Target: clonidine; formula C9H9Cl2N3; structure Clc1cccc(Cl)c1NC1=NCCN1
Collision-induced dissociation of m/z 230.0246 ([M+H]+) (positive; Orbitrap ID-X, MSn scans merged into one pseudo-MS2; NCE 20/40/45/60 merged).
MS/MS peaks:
pic 230.024 / 1000 = C9H10Cl2N3+
pic 44.049 / 345 = C2H6N+
pic 212.998 / 165 = C9H7Cl2N2+
pic 171.971 / 104 = C7H4Cl2N+
pic 159.971 / 101 = C6H4Cl2N+
pic 194.048 / 96 = C9H9ClN3+
pic 186.982 / 90 = C7H5Cl2N2+
pic 132.960 / 71
pic 123.995 / 53 = C6H3ClN+
pic 160.087 / 51 = C9H10N3+
pic 125.003 / 51 = C6H4ClN+
pic 72.984 / 45
